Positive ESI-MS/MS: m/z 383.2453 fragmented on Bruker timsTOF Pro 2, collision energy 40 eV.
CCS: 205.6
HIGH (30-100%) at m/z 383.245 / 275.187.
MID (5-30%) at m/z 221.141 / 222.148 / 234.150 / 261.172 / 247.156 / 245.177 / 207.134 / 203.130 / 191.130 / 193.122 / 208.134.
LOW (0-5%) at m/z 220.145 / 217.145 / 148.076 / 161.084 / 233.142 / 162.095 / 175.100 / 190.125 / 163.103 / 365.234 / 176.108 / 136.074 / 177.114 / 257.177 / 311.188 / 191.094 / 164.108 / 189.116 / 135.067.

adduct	[M+H]+
formula	C22H30N4O2
fragments	275.187 C15H23N4O+; 261.172 C14H21N4O+; 247.156 C13H19N4O+; 245.177 C14H21N4+; 221.141 C11H17N4O+; 220.145 C12H18N3O+; 203.130 C11H15N4+; 191.130 C10H15N4+
smiles	Cc1ccc(OC2CCN(c3cc(N4CCCC(CO)C4)ncn3)CC2)cc1
